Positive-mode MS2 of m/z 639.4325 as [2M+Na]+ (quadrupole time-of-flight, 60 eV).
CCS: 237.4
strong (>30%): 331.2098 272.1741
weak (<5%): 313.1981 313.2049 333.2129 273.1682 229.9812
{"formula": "C16H28N4O2", "fragments": "331.2098 C16H28N4NaO2+; 272.1741 C14H23N3NaO+", "rdbe": "5", "smiles": "CCC(CC)n1ccc(CN2CCCC(O)(CC(N)=O)C2)n1"}
